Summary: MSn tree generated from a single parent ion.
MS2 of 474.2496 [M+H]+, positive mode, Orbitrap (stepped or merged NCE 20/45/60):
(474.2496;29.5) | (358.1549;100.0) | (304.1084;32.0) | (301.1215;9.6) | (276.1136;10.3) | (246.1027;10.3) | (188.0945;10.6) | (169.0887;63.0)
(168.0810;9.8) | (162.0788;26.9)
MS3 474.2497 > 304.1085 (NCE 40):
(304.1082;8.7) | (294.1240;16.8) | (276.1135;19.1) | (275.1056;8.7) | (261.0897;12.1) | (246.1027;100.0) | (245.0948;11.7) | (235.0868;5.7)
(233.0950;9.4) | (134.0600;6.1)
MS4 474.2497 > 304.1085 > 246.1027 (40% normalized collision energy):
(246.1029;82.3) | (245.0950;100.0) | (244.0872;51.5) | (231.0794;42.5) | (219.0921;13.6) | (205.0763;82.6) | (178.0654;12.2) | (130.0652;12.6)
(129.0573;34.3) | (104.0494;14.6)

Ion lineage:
C27H32N5O3+ -(C9H18N2O)-> C18H14N3O2+ -(C2H2O2)-> C16H12N3+
{"formula": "C27H31N5O3", "smiles": "c1c(C(=O)N2CCC(O)C(N)C2)cc2nc(-c3cc4ccccc4n3CC3CC3)n(C)c2c1OC"}
